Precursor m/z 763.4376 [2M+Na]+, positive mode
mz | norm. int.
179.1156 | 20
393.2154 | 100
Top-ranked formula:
C22H30N2O3
Elemental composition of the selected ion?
C44H60N4NaO6+
Degrees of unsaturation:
9
Resolved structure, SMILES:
CC(=O)N(C)C1CCN(C(=O)C2CC23CCOc2cc(C)c(C)cc23)CC1
MS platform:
Bruker timsTOF Pro 2
Energy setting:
60 eV
CCS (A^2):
269.3
